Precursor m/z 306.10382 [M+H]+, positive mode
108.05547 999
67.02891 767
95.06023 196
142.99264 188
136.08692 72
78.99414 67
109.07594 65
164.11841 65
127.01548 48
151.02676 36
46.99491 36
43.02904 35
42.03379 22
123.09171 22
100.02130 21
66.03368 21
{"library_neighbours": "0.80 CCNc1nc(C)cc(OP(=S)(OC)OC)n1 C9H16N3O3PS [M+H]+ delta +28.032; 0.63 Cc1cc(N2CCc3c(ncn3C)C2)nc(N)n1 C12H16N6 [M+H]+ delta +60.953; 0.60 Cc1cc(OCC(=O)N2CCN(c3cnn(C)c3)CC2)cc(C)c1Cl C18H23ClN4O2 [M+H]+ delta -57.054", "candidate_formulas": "C12H20ClN3O2S (+0.2 ppm), C11H20N3O3PS (+0.8 ppm), C7H21Cl2N7S (+3.0 ppm), C8H18F3N5S2 (+3.2 ppm), C13H12F5N3 (+4.6 ppm); 24 CHNOPSFCl formulas within 5 ppm", "formula": "C11H20N3O3PS", "smiles": "CCN(CC)c1nc(C)cc(OP(=S)(OC)OC)n1", "name": "Pirimiphos-methyl", "instrument": "Orbitrap ID-X", "collision_energy": "NCE 60%"}
